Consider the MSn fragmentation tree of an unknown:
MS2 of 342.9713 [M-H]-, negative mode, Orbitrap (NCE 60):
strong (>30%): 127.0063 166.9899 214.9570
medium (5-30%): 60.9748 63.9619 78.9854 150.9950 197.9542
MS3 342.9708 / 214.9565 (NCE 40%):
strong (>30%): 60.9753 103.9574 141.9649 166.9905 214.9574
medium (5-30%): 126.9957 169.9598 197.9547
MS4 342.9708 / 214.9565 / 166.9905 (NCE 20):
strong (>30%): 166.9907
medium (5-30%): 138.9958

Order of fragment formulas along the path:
C13H9Cl2N2O3S-, minus C5H5ClN2 gives C8H4ClO3S-, minus OS gives C8H4ClO2-
formula	C13H10Cl2N2O3S
smiles	N(C(=O)CS(=O)(=O)c1ccc(Cl)cc1)c1ccc(Cl)cn1
name	2-[(4-chlorophenyl)sulfonyl]-N-(5-chloro-2-pyridinyl)acetamide
